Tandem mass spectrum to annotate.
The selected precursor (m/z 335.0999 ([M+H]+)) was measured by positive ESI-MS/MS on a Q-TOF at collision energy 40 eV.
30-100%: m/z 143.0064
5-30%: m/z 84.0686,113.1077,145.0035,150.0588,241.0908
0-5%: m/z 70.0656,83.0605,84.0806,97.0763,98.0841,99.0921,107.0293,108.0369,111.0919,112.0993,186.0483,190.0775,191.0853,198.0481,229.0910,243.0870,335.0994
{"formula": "C14H20ClFN2O2S", "smiles": "CS(=O)(=O)CCN1CCN(Cc2ccc(Cl)c(F)c2)CC1", "name": "1-[(4-chloro-3-fluorophenyl)methyl]-4-(2-methanesulfonylethyl)piperazine"}
